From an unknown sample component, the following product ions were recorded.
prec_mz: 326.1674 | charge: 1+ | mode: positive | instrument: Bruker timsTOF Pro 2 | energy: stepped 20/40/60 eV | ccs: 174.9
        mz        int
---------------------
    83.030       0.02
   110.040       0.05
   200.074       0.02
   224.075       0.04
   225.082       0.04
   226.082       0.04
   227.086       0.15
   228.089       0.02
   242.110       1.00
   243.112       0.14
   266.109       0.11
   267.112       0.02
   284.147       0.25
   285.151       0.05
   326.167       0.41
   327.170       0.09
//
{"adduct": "[M+H]+", "formula": "C19H20FN3O", "smiles": "CC(=O)Nc1c(C)cccc1-c1nc2ccc(F)cc2n1C(C)C"}
